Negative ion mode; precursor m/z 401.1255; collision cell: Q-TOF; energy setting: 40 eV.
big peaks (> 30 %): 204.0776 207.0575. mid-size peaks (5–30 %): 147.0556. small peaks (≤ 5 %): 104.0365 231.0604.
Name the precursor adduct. [M+HCOO]-
Neutral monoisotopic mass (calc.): 356.1285
Parent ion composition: C19H18FN4O5-
Which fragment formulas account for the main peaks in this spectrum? 207.0575 C10H8FN2O2-, 204.0776 C10H10N3O2-, 147.0556 C8H7N2O-
What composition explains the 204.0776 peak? C10H10N3O2-
How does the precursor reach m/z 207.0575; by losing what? C9H10N2O3
Q: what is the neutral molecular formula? C18H17FN4O3
What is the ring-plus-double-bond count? 12
Annotated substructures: amide; urea; benzene ring; aryl fluoride
Best-matching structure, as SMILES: Cc1nc2cc(NC(=O)CNC(=O)NCc3ccc(F)cc3)ccc2o1
